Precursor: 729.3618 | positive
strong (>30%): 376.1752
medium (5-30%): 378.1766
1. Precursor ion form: [2M+Na]+
2. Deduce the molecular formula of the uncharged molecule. C19H23N5O2
3. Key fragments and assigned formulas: 376.1752 C19H23N5NaO2+
4. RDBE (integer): 11
5. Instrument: Bruker timsTOF Pro 2
6. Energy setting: 20 eV
7. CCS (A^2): 268.2
